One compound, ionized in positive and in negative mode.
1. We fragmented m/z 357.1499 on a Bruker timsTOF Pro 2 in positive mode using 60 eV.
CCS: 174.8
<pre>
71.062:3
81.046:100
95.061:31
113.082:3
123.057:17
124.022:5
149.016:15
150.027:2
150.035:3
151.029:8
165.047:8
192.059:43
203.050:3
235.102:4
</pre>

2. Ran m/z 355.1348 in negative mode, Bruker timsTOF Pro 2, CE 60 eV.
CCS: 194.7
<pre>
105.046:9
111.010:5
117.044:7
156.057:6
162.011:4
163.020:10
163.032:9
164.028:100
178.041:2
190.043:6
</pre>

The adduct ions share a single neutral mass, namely 356.1426 from 357.1499 as [M+H]+, 356.1421 from 355.1348 as [M-H]-.
formula	C17H20N6OS
fragments	from the [M-H]- precursor, 190.043 C9H8N3S-, 164.028 C7H6N3S-, 163.032 C8H7N2S-, 105.046 C6H5N2-
smiles	Cc1cc2c(N3CCN(C(=O)CCc4c[nH]cn4)CC3)ncnc2s1
name	3-(1H-imidazol-4-yl)-1-(4-{6-methylthieno[2,3-d]pyrimidin-4-yl}piperazin-1-yl)propan-1-one
